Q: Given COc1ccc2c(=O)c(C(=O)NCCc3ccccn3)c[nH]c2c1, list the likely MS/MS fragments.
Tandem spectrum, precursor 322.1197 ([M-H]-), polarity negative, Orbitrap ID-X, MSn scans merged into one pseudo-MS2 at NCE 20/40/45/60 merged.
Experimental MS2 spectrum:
202.038[1000] <C10H6N2O3->
217.061[833] <C11H9N2O3->
131.038[525] <C8H5NO->
322.119[511] <C18H16N3O3->
156.033[427] <C9H4N2O->
184.028[252] <C10H4N2O2->
159.032[185] <C9H5NO2->
186.019[148] <C10H4NO3->
